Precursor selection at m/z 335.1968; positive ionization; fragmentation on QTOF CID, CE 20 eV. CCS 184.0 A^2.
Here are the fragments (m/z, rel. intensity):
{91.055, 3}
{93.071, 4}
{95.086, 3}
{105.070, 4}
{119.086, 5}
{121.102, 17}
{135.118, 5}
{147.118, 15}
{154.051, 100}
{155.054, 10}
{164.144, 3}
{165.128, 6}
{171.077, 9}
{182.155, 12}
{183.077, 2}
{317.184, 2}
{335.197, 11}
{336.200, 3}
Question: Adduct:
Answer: [M+H]+
Question: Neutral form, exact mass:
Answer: 334.1893
Question: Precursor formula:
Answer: C18H27N2O4+
Question: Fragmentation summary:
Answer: 154.051 C7H8NO3+; 147.118 C11H15+; 121.102 C9H13+
Question: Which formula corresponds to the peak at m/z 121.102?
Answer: C9H13+
Question: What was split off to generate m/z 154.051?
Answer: C11H19NO
Question: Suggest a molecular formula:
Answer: C18H26N2O4
Question: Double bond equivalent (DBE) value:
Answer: 7
Question: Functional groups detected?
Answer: amide, imide
Question: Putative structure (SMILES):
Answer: O=C1CCC(=O)N1CCC(=O)N1CC2(CCC2)C1C1CCOCC1
